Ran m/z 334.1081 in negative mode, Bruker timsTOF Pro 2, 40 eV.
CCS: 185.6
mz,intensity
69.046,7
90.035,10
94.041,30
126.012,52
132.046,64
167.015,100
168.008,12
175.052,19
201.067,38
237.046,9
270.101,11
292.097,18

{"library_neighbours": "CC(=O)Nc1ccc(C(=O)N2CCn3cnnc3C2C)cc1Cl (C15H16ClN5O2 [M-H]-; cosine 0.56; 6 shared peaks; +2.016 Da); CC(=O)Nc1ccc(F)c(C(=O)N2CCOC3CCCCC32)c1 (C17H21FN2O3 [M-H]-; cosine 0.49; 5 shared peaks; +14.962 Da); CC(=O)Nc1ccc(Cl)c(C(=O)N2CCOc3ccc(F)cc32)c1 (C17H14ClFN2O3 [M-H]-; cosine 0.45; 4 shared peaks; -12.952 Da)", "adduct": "[M-H]-", "formula": "C15H18ClN5O2", "fragments": "292.097 C13H15ClN5O-; 237.046 C11H10ClN2O2-; 201.067 C11H9N2O2-; 132.046 C8H6NO-; 126.012 C6H5ClN-; 94.041 C4H4N3-; 90.035 C6H4N-", "groups": "amide; benzene ring; aryl chloride", "smiles": "CCn1ncnc1C(C)NC(=O)c1ccc(NC(C)=O)c(Cl)c1"}
